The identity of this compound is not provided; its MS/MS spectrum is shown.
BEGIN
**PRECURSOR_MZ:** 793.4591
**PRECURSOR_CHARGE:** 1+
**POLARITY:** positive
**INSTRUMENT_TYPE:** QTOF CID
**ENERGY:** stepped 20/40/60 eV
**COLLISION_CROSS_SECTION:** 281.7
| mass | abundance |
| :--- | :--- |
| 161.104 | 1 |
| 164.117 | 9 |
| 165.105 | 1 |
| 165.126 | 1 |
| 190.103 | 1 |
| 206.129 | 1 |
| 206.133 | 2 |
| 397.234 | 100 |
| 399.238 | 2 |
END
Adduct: [2M+H]+
Formula: C21H28N6O2
Smiles: Cc1cc(N2CCCC(NC(=O)c3ccnc(N4CCC(C)C4)c3)C2=O)n(C)n1
